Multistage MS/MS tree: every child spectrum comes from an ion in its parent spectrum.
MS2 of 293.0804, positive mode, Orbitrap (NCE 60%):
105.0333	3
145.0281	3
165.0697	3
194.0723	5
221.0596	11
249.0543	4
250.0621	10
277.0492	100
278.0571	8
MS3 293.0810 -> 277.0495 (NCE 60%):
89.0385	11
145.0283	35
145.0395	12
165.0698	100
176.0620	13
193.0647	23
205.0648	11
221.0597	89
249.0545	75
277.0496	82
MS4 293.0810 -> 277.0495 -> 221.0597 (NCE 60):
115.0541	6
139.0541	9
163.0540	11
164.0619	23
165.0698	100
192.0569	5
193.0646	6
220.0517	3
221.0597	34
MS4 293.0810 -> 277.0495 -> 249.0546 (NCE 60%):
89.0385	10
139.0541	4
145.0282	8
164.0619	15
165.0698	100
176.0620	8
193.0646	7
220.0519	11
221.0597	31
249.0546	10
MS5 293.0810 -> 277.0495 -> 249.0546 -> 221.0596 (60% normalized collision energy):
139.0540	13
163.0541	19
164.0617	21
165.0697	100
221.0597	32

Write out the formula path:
C18H13O4+ -(CH4)-> C17H9O4+ -(C2O2)-> C15H9O2+
C18H13O4+ -(CH4)-> C17H9O4+ -(CO)-> C16H9O3+ -(CO)-> C15H9O2+
adduct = [M+H]+
formula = C18H12O4
smiles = c1cc2c(=O)c(OC)c(-c3ccccc3)oc2c2ccoc12
name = Karanjin
main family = Fabaceae
